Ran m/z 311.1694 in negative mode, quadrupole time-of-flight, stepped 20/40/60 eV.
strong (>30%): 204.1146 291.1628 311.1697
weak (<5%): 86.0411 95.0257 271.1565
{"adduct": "[M-H]-", "formula": "C15H22F2N4O", "fragments": "291.1628 C15H20FN4O-; 271.1565 C15H19N4O-; 204.1146 C11H14N3O-; 86.0411 C4H5FN-", "neutral_losses": "FH (hydrogen fluoride) to 291.1628", "smiles": "C1CCCCC1c1nn(C)cc1NC(=O)N1CCC(F)(F)C1"}
